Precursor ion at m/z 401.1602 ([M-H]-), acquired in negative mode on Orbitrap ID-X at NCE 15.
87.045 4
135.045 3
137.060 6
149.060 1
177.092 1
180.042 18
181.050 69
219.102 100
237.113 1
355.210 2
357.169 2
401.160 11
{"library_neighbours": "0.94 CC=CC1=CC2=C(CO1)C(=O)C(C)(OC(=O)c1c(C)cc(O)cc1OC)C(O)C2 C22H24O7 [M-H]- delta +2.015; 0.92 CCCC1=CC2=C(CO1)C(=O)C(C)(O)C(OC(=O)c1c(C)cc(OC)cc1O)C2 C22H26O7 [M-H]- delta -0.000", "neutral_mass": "402.1679", "formula": "C22H26O7", "class": "Azaphilones", "smiles": "CCCC1=CC2=C(CO1)C(=O)C(C)(OC(=O)c1c(C)cc(OC)cc1O)C(O)C2"}
